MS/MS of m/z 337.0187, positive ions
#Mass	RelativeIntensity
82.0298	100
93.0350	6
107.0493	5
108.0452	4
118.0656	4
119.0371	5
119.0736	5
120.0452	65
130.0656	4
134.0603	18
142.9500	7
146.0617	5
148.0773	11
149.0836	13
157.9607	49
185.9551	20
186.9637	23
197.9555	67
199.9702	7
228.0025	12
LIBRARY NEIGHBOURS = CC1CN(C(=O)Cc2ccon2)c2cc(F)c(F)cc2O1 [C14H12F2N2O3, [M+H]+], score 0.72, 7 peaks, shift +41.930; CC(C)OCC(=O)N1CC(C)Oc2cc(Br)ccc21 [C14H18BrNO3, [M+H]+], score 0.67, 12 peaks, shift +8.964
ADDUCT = [M+H]+
FORMULA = C14H13BrN2O3
FRAGMENTS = 197.9555 C7H5BrNO+; 186.9637 C6H6BrNO+; 185.9551 C6H5BrNO+; 157.9607 C5H5BrN+; 82.0298 C4H4NO+
GROUPS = amide; benzene ring; aryl bromide
SMILES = CC1CN(C(=O)Cc2ccon2)c2cc(Br)ccc2O1
INSTRUMENT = Bruker timsTOF Pro 2
COLLISION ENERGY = 60 eV
CCS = 165.4
